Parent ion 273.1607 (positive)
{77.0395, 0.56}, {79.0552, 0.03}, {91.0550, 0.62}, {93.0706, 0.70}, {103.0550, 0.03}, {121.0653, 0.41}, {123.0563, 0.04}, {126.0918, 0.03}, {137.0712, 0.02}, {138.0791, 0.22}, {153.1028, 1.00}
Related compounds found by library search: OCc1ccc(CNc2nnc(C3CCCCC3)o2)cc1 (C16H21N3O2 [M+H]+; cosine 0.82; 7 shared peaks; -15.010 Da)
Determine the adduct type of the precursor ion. [M+H]+
Formula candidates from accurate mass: C14H25O3P (-2.6 ppm), C16H20N2O2 (+3.5 ppm), C13H24ClF3 (+5.7 ppm); 15 CHNOPSFCl formulas within 10 ppm
Write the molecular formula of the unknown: C16H20N2O2
Which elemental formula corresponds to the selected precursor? C16H21N2O2+
Which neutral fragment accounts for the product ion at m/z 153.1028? C8H8O
Any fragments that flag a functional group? 91.0550 = benzyl/tropylium, 77.0395 = phenyl
What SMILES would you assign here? CC(C)(C)c1cc(=O)n(Cc2ccc(CO)cc2)cn1
MS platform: Bruker timsTOF Pro 2
Collision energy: 40 eV
